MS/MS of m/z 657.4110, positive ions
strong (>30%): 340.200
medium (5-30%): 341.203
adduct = [2M+Na]+
formula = C18H27N3O2
instrument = Bruker timsTOF Pro 2
collision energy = 40 eV
ccs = 262.4
